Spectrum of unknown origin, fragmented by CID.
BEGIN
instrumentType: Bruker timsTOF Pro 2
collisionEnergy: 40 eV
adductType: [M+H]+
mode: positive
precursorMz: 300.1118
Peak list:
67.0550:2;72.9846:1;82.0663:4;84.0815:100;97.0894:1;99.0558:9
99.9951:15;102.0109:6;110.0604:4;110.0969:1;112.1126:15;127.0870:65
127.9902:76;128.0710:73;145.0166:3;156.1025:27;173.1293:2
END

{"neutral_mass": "299.1037", "precursor_ion": "C13H19ClN3O3+", "fragments": "156.1025 C8H14NO2+, 128.0710 C6H10NO2+, 127.9902 C5H3ClNO+, 127.0870 C6H11N2O+, 112.1126 C7H14N+, 102.0109 C4H5ClN+, 99.9951 C4H3ClN+, 84.0815 C5H10N+", "diagnostic_ions": "84.0815 = tetrahydropyridinium (piperidine type)", "formula": "C13H18ClN3O3", "rdbe": "6", "groups": "amide; carbamate; piperidine; aryl chloride", "smiles": "CCOC(=O)N1CCC(NC(=O)c2cc(Cl)c[nH]2)CC1"}
